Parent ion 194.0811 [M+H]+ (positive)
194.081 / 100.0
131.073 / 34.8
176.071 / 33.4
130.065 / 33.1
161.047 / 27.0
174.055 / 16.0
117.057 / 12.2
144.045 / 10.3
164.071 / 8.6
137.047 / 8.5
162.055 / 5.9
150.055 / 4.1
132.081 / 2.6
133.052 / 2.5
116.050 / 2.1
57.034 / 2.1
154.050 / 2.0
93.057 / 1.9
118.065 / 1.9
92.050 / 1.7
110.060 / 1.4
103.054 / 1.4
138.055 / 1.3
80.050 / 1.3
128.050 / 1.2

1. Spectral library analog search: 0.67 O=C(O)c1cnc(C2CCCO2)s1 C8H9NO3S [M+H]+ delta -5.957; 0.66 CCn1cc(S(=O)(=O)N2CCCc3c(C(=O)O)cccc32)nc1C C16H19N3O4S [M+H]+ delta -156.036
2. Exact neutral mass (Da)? 193.0739
3. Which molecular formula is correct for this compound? C10H11NO3
4. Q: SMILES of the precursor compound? O=C(O)c1ccnc(C2CCCO2)c1
5. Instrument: Orbitrap ID-X
6. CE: merged NCE 20/45/60
